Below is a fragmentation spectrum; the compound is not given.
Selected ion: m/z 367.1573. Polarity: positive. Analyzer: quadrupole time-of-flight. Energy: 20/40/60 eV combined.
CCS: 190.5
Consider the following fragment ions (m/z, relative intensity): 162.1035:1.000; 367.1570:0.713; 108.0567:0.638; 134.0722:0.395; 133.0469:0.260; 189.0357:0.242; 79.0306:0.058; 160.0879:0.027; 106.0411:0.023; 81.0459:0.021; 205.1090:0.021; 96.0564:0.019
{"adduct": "[M+H]+", "formula": "C20H19FN4O2", "groups": "amide, aniline nitrogen, benzene ring, piperidine, furan, pyrimidine, aryl fluoride", "smiles": "O=C(NC1CCN(c2ncccn2)CC1)c1ccc(-c2ccccc2F)o1"}
